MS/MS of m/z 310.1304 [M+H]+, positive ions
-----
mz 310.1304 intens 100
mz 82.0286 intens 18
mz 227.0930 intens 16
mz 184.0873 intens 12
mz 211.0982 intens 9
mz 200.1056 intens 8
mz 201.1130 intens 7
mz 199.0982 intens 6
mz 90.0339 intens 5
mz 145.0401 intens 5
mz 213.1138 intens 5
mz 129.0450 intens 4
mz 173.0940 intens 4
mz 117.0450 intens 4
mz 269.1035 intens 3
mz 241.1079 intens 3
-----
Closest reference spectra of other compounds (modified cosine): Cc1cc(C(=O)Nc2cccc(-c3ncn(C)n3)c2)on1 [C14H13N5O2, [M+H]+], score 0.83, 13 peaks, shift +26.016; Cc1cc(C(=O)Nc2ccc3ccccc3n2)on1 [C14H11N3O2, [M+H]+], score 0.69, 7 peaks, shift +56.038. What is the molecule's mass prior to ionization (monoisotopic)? 309.1226. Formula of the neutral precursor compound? C16H15N5O2. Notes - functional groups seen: amide; benzene ring. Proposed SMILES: Cc1cc(C(=O)Nc2cccc(-c3nc(C4CC4)n[nH]3)c2)on1. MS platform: Bruker timsTOF Pro 2. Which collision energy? 20/40/60 eV combined. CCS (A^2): 182.5.
